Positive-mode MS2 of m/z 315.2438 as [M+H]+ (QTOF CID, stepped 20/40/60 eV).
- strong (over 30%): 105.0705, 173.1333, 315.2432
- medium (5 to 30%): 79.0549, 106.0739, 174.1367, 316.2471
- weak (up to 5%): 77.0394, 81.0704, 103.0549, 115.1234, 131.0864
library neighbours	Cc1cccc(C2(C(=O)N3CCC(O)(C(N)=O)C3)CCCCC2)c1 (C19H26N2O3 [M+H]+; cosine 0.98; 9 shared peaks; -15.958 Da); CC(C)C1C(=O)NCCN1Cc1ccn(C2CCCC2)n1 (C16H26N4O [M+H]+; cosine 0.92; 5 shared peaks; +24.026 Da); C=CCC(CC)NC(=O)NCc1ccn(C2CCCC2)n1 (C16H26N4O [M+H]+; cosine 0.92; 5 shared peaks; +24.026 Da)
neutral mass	314.2358
formula	C20H30N2O
fragments	173.1333 C13H17+; 105.0705 C8H9+; 79.0549 C6H7+
smiles	Cc1cccc(C2(C(=O)N3CCC(C)(CN)C3)CCCCC2)c1
